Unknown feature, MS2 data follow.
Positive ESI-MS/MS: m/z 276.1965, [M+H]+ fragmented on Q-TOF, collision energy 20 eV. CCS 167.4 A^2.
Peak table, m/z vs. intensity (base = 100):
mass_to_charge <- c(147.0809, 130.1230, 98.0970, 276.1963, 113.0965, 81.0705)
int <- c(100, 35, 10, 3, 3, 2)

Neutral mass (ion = [M+H]+): 276.1965 - 1.0073 = 275.1892 Da.
Note: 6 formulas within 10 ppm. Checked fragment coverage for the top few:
C14H26FNO3 -1.6 ppm, 32%
C17H25NO2 +2.5 ppm, 99%
C10H22FN7O +8.1 ppm, 32%
C14H29NO2S -9.7 ppm, 32%
best_formula=C17H25NO2 ppm_error=+2.5 rdbe=6
Consistent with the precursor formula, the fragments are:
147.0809 C10H11O+, loss of C7H15NO
130.1230 C7H16NO+, loss of C10H10O
98.0970 C6H12N+, loss of C11H14O2
Matched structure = 5-[(3-methoxycyclohexyl)amino]-5,6,7,8-tetrahydronaphthalen-1-ol, C17H25NO2, COC1CCCC(NC2CCCc3c(O)cccc32)C1
